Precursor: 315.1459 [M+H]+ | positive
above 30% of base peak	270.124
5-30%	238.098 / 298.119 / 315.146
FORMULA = C16H18N4O3
SMILES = COC1CC(C(N)=O)N(c2nccc(Oc3ccccc3)n2)C1
INSTRUMENT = Bruker timsTOF Pro 2
COLLISION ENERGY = 20 eV
CCS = 171.8
